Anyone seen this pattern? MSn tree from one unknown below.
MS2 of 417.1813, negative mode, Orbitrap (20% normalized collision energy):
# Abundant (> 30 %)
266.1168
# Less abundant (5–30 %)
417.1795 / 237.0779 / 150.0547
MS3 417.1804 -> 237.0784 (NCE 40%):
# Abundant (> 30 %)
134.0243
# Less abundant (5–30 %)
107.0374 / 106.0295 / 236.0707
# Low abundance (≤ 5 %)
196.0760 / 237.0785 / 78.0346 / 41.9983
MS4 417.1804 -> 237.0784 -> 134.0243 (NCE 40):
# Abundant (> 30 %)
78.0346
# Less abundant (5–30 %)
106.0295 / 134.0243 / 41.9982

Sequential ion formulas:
C25H25N2O4- -(C10H14NO2)-> C15H11NO2- -(C8H7)-> C7H4NO2-
Question: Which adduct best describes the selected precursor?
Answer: [M-H]-
Question: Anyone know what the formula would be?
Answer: C25H26N2O4
Question: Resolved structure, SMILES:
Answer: C(=O)(NC(Cc1ccccc1)C(=O)Nc1ccc(OCC)cc1)c1ccc(OC)cc1
